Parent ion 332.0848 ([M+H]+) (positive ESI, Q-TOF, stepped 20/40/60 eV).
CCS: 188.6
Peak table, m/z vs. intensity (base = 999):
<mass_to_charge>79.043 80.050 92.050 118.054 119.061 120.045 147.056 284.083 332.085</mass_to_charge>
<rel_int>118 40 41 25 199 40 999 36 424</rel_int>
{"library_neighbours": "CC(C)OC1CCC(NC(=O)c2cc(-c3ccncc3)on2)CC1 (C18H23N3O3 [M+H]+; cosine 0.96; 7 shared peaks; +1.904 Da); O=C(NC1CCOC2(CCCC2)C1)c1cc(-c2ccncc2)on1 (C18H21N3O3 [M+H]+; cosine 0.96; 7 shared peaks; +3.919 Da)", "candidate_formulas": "C16H11F2N3O3 (+2.0 ppm), C12H15F5NO2P (+4.4 ppm), C10H13F4N3O5 (-4.9 ppm), C24H10FN (-6.7 ppm), C10H16ClF2N3O5 (+8.7 ppm); 74 CHNOPSFCl formulas within 10 ppm", "formula": "C16H11F2N3O3", "precursor_ion": "C16H12F2N3O3+", "fragments": "284.083 C15H11FN3O2+", "smiles": "COc1c(F)cc(NC(=O)c2cc(-c3ccncc3)on2)cc1F"}
